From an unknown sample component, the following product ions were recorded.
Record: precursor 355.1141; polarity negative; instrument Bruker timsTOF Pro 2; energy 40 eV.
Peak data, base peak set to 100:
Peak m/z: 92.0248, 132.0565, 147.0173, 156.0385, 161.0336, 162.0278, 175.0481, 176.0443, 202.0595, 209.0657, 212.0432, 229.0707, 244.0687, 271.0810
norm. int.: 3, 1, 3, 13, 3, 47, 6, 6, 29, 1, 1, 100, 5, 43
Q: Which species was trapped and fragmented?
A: [M-H]-
Q: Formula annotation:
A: C14H15F3N6O2
Q: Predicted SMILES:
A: CC(=O)NC1(c2nc(C)no2)CCN(c2nccc(C(F)(F)F)n2)C1
